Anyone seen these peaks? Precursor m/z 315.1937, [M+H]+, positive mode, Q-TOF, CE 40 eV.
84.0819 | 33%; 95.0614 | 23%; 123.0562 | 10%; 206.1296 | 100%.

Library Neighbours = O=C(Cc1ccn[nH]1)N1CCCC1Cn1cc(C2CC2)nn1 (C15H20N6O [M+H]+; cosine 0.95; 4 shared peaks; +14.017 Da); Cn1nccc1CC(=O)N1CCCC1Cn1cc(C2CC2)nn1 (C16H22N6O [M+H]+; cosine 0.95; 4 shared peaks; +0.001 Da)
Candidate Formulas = C13H23FN6O2 (-0.7 ppm), C8H24ClFN10 (+2.0 ppm), C16H22N6O (+2.9 ppm), C17H27FO4 (-9.3 ppm); 23 CHNOPSFCl formulas within 10 ppm
Formula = C16H22N6O
Smiles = n1(C)ccc(CC(=O)N2CCCC2Cn2cc(C3CC3)nn2)n1
